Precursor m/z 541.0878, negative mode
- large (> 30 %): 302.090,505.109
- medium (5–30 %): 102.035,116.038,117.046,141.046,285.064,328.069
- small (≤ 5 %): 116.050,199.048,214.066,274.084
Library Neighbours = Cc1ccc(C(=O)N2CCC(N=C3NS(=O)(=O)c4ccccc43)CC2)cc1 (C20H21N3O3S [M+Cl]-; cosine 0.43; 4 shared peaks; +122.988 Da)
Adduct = [M+Cl]-
Formula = C24H16F6N4O2
Fragments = 505.109 C24H15F6N4O2-, 302.090 C16H11F3N3-, 285.064 C16H8F3N2-, 117.046 C7H5N2-, 116.038 C7H4N2-
Neutral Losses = ClH (hydrogen chloride) to 505.109
Class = Stilbenes
Smiles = N#Cc1ccc(CC(=NNC(=O)Nc2ccc(OC(F)(F)F)cc2)c2cccc(C(F)(F)F)c2)cc1
Name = Metaflumizone
Instrument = Orbitrap ID-X
Collision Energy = merged NCE 15/20/60
